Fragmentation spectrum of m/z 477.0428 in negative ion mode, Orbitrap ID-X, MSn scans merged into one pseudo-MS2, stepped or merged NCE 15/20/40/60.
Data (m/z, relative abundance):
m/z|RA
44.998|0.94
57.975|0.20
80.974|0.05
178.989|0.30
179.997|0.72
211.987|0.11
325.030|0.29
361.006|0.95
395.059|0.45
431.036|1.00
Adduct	[M+HCOO]-
Candidate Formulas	C14H14ClF5N4O2S (0.0 ppm), C12H25Cl2F2N2O2PS2 (+1.3 ppm), C17H19Cl2F4O2P (+2.3 ppm), C15H10ClFN10OS (+3.2 ppm), C14H17ClF3N2O6P (-4.4 ppm); 174 CHNOPSFCl formulas within 5 ppm
Formula	C14H14ClF5N4O2S
Fragments	431.036 C14H13ClF5N4O2S-, 395.059 C14H12F5N4O2S-
Neutral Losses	CH2O2 (formic acid from the adduct) to 431.036
Rdbe	7
Smiles	COCc1nn2c(CN3CC(CC(F)(F)Cl)CC3=O)c(C(F)(F)F)nc2s1
Name	Padsevonil
